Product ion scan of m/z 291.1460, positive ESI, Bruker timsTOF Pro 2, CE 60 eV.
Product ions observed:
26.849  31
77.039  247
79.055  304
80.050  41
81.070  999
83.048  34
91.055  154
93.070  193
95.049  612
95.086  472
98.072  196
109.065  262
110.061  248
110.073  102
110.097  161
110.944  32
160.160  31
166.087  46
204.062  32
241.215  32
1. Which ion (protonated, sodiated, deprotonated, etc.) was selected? [M+H]+
2. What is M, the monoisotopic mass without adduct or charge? 290.1379
3. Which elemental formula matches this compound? C14H18N4O3
4. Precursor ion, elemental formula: C14H19N4O3+
5. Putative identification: 2-(1,3-dioxo-octahydro-1H-isoindol-2-yl)-N-(1-methyl-1H-pyrazol-3-yl)acetamide
6. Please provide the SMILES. O=C(CN1C(=O)C2CCCCC2C1=O)Nc1ccn(C)n1
